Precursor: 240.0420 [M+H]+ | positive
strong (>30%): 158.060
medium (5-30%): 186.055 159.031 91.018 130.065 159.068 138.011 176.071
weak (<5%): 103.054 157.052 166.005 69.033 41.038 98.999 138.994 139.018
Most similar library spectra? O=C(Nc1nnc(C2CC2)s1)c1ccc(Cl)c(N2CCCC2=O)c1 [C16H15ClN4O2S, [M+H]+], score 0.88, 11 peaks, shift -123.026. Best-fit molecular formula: C11H10ClNO3. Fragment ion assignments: 186.055 C11H8NO2+, 159.031 C9H5NO2+, 158.060 C10H8NO+. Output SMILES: O=C(O)c1ccc(Cl)c(N2CCCC2=O)c1. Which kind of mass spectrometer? Orbitrap ID-X. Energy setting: 60% (normalized).
